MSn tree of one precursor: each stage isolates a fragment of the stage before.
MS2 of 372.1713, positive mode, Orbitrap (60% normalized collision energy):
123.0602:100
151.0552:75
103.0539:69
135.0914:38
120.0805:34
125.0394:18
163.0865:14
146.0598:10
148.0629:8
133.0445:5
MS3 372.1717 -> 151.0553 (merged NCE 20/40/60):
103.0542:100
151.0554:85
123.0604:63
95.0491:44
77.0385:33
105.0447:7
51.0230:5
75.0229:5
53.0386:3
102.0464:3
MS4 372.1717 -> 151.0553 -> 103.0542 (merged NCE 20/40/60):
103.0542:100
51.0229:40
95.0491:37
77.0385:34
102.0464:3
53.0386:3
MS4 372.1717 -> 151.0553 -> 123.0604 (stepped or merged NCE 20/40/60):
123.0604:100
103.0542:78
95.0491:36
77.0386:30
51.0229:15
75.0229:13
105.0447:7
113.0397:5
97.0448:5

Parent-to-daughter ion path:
C20H23FN3O3+ -(C11H15N3O2)-> C9H8FO+ -(CHFO)-> C8H7+
C20H23FN3O3+ -(C11H15N3O2)-> C9H8FO+ -(CO)-> C8H8F+
Which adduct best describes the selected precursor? [M+H]+
Which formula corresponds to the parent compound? C20H22FN3O3
Identify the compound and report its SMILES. CC(=O)Nc1c(C)cc(NC(=O)NC2COc3ccc(F)cc3C2)cc1C
Which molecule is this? N-(4-{[(6-fluoro-3,4-dihydro-2H-1-benzopyran-3-yl)carbamoyl]amino}-2,6-dimethylphenyl)acetamide
